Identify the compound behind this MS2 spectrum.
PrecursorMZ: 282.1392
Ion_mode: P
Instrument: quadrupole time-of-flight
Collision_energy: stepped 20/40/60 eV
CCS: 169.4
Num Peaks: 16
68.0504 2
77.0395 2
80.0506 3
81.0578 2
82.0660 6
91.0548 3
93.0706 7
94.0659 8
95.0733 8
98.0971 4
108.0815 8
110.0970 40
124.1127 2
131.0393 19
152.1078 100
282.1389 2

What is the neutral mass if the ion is [M+H]+? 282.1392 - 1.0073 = 281.1319 Da.
Elemental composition C12H19N5OS (+3.2 ppm, RDBE 6), picked from 19 formulas within 10 ppm.
Breaking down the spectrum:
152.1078 C9H14NO+, loss of C3H6N4S
131.0393 C3H7N4S+, loss of C9H13NO
110.0970 C7H12N+, loss of C5H8N4OS
108.0815 C7H10N+, loss of C5H10N4OS
94.0659 C6H8N+, loss of C6H12N4OS
Substructure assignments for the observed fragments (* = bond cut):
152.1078 *C(C)c1ncc(C(C)(C)C)o1
131.0393 *Sc1nnc(N)n1C
Taken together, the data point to Nc1nnc(SC(C)c2ncc(C(C)(C)C)o2)n1C (C12H19N5OS).
